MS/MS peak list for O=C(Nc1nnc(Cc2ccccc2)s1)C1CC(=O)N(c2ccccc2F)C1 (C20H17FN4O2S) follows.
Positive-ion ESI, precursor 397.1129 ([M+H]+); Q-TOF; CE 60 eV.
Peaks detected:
75.001 94
77.039 167 C6H5+
91.054 249 C7H7+
114.012 150 C3H4N3S+
122.040 86 C7H5FN+
124.056 676 C7H7FN+
175.032 83 C9H7N2S+
178.067 51 C10H9FNO+
192.059 999 C9H10N3S+
194.056 57
204.059 65 C10H10N3S+
246.069 56 C12H12N3OS+
